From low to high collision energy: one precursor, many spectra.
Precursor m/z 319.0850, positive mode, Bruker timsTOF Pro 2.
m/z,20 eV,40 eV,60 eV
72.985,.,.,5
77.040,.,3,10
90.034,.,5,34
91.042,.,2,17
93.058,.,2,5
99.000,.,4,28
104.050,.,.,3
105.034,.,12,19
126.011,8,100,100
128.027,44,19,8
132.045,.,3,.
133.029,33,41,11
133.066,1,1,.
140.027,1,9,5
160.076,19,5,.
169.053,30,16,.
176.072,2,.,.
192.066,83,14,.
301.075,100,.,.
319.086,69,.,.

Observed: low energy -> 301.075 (C16H14ClN2O2+) base peak; high energy -> 126.011 (C6H5ClN+) base peak.
{"adduct": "[M+H]+", "formula": "C16H15ClN2O3", "smiles": "O=C(O)c1cccc2c1OCCN(Cc1cncc(Cl)c1)C2"}
